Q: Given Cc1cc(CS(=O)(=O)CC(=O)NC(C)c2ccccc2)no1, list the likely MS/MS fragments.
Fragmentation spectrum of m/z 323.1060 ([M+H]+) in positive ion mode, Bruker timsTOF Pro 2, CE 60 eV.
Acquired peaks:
strong (>30%): 149.0061 105.0710 [C8H9+]
medium (5-30%): 121.0114 79.0551 [C6H7+] 103.0547 [C8H7+] 77.0402 [C6H5+] 96.0459 [C5H6NO+] 148.0223
Collision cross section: 251.0
